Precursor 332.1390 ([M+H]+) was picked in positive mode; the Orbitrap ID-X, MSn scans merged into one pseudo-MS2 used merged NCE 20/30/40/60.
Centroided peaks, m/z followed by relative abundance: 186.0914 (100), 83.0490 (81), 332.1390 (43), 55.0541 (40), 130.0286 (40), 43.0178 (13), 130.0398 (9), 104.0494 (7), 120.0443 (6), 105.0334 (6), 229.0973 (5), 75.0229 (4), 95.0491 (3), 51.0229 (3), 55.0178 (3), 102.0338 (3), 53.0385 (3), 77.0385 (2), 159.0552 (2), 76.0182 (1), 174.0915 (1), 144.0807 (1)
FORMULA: C20H17N3O2
SMILES: Cc1oc(-c2ccccc2)nc1CCNC(=O)c1cccc(C#N)c1
